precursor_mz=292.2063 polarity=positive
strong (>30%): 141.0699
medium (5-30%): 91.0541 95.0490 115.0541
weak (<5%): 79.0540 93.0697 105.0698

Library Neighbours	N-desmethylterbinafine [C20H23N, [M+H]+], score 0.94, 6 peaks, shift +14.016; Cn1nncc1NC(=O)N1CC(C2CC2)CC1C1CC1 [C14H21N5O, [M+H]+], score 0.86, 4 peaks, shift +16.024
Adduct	[M+H]+
Candidate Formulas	C21H25N (+1.1 ppm), C11H23F2N7 (+2.5 ppm), C18H26FNO (-2.8 ppm), C13H29N3O2S (+3.3 ppm)
Formula	C21H25N
Precursor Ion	C21H26N+
Groups	tertiary amine; benzene ring; alkyne
Smiles	CN(CC=CC#CC(C)(C)C)Cc1cccc2ccccc12
Name	terbinafine
Instrument	Orbitrap ID-X
Collision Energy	60% (normalized)
